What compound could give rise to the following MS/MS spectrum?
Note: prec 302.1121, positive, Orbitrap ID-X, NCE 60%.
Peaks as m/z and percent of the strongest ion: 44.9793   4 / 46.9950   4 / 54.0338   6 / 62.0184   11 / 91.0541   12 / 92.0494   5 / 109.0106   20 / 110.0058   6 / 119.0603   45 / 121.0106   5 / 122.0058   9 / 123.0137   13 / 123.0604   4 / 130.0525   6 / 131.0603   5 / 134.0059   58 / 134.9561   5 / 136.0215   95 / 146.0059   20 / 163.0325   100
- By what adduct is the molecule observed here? [M+H]+
- From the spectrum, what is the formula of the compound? C16H16FN3S
- Groups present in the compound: secondary amine; benzene ring; thiophene; pyrazole; aryl fluoride
- Structure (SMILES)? Fc1ccc(CCNCc2cn[nH]c2-c2cccs2)cc1
